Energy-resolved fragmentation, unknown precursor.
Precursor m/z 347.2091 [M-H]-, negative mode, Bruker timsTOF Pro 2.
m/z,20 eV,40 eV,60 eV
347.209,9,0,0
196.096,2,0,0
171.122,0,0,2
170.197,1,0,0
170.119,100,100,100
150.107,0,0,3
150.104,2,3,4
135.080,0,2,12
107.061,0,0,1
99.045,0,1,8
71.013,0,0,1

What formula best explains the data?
C18H28N4O3
Elucidated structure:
Cc1ccc(NC(=O)NC(C)C2CC(C(=O)O)C2(C)C)c(N(C)C)n1
